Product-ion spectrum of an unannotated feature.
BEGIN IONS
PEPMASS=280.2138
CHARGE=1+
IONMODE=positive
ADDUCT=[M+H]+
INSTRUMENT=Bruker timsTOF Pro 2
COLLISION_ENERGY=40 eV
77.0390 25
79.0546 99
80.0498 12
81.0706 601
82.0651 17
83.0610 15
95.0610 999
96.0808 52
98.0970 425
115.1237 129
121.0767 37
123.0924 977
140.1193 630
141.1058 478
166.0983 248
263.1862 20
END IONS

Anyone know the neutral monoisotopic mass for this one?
279.2059
Calculated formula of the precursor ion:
C14H26N5O+
Which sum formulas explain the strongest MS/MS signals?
166.0983 C8H12N3O+; 140.1193 C7H14N3+; 123.0924 C7H11N2+; 115.1237 C6H15N2+; 98.0970 C6H12N+; 95.0610 C5H7N2+; 81.0706 C6H9+; 79.0546 C6H7+
m/z 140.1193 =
C7H14N3+
Seeing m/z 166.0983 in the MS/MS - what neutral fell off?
C6H14N2
Proposed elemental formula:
C14H25N5O
What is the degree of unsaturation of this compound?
5
Substructure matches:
primary amine, urea, pyrazole
Record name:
1-[2-(aminomethyl)cyclopentyl]-3-[3-(5-methyl-1H-pyrazol-4-yl)propyl]urea
Top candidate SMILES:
Cc1[nH]ncc1CCCNC(=O)NC1CCCC1CN
